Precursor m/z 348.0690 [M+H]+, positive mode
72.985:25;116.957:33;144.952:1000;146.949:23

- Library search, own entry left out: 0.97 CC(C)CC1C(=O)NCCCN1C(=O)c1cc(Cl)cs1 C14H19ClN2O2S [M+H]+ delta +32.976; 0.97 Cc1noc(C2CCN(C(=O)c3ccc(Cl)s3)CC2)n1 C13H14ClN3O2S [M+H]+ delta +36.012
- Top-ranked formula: C15H14ClN5OS
- Elemental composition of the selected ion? C15H15ClN5OS+
- Output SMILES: CC(C)n1nnnc1-c1ccccc1NC(=O)c1ccc(Cl)s1
- Instrument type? Bruker timsTOF Pro 2
- Which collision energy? 40 eV
- Collision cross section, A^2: 179.2
